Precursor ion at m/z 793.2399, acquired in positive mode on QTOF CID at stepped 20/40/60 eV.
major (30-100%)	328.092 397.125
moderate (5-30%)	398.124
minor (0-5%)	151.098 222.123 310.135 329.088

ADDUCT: [2M+H]+
NEUTRAL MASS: 396.1169
FORMULA: C19H17FN6OS
FRAGMENTS: 397.125 C19H18FN6OS+
SMILES: C1CC(c2ncn[nH]2)N(Cc2nc3cc(-c4ccc(F)cc4)sc3c(=O)[nH]2)C1
